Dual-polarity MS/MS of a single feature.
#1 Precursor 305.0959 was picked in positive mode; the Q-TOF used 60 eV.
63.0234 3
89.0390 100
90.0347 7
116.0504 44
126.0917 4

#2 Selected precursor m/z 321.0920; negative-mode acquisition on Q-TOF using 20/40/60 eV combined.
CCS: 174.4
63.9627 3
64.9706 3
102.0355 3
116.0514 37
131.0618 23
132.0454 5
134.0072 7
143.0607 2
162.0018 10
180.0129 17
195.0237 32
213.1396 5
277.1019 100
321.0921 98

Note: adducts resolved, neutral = 322.0992 from 305.0959 as [M+H-H2O]+; 322.0993 from 321.0920 as [M-H]-.
1. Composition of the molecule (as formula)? C15H18N2O4S
2. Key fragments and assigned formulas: from the [M+H-H2O]+ precursor, 126.0917 C7H12NO+, 116.0504 C8H6N+, 89.0390 C7H5+
3. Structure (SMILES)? Cc1ccc(C#N)cc1S(=O)(=O)N1CCCC1CCC(=O)O
4. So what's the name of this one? 3-[1-(5-cyano-2-methylbenzenesulfonyl)pyrrolidin-2-yl]propanoic acid
